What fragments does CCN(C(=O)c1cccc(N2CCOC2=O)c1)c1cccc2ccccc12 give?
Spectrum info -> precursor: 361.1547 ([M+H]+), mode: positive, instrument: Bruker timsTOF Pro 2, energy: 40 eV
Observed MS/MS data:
| m/z | rel. int. |
|---|---|
| 91.0554 | 5 |
| 106.0660 | 5 |
| 117.0581 | 2 |
| 118.0657 | 3 |
| 134.0607 | 5 |
| 145.0764 | 4 |
| 162.0558 | 28 |
| 170.0611 | 4 |
| 189.0669 | 21 |
| 190.0505 | 100 |
| 198.0922 | 2 |
| 217.0979 | 3 |
CCS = 182.8
